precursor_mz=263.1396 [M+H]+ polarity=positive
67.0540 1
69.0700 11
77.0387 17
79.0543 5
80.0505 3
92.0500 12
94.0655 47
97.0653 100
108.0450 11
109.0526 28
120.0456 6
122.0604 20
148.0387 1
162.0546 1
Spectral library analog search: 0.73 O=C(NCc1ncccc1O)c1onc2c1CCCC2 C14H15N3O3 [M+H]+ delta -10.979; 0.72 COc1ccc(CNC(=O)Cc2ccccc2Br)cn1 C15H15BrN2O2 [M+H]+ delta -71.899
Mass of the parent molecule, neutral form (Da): 262.1317
Possible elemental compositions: C11H19FN2O4 (-2.1 ppm), C14H18N2O3 (+2.2 ppm), C14H18F4 (-8.2 ppm); 13 CHNOPSFCl formulas within 10 ppm
What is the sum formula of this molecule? C14H18N2O3
Elemental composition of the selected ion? C14H19N2O3+
Title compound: (1S)-N-[4-(carbamoylmethoxy)phenyl]-2,2-dimethylcyclopropane-1-carboxamide
Canonical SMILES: CC1(C)CC1C(=O)Nc1ccc(OCC(N)=O)cc1
Which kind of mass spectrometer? Bruker timsTOF Pro 2
Which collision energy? 40 eV
Collision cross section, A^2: 166.9
